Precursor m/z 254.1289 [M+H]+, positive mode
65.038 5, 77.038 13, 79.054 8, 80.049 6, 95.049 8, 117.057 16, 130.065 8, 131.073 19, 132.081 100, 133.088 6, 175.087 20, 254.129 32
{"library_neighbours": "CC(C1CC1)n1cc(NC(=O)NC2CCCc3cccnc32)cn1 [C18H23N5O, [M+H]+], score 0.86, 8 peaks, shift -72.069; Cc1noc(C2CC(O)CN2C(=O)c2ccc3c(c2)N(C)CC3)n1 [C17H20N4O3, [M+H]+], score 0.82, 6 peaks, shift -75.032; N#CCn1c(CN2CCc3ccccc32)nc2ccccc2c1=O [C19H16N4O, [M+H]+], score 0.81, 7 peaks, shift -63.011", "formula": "C15H15N3O", "smiles": "n1cc(CNC(=O)c2ccccn2)ccc1C1CC1", "instrument": "Orbitrap ID-X, MSn scans merged into one pseudo-MS2", "collision_energy": "NCE 20/30/40/60 merged"}
